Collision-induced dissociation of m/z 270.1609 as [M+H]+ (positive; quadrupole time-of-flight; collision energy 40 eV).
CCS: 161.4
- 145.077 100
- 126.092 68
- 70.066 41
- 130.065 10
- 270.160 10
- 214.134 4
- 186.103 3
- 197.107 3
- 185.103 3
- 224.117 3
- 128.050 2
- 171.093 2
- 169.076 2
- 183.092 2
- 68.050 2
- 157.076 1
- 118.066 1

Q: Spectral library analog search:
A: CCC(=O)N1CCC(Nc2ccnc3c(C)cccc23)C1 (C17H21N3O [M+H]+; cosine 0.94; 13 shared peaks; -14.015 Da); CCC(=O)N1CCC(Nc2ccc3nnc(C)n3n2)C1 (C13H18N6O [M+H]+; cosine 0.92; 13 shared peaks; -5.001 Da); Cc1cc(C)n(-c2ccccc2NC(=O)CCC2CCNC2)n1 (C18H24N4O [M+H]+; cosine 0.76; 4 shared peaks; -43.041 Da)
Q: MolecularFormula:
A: C16H19N3O
Q: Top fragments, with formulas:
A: 145.077 C9H9N2+, 126.092 C7H12NO+, 70.066 C4H8N+
Q: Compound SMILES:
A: CCC(=O)N1CCC(Nc2ccnc3ccccc23)C1
